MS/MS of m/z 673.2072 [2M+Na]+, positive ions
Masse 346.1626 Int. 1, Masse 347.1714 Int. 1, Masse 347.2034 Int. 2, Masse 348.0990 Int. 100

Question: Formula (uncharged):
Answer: C14H19N3O4S
Question: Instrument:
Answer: Bruker timsTOF Pro 2
Question: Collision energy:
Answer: 20/40/60 eV combined
Question: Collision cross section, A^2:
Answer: 264.7
